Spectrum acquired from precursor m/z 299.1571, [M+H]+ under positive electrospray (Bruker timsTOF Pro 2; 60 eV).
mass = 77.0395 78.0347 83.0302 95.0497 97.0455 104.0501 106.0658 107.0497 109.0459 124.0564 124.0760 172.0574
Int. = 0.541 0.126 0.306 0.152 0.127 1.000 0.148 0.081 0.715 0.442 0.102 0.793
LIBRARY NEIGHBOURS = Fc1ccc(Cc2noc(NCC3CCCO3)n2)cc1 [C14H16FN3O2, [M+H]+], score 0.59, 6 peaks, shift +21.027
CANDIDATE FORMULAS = C10H26N4O2S2 (+0.4 ppm), C17H24ClFO (-0.5 ppm), C15H20F2N2O2 (+1.8 ppm), C21H18N2 (+9.5 ppm), C12H24F2N2O2S (-9.5 ppm); 24 CHNOPSFCl formulas within 10 ppm
FORMULA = C15H20F2N2O2
FRAGMENTS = 172.0574 C8H8F2NO+; 124.0760 C7H10NO+; 95.0497 C6H7O+
GROUPS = amide, secondary amine, benzene ring, pyrrolidine
SMILES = CCC1NCCC1C(=O)Nc1ccc(C)c(OC(F)F)c1
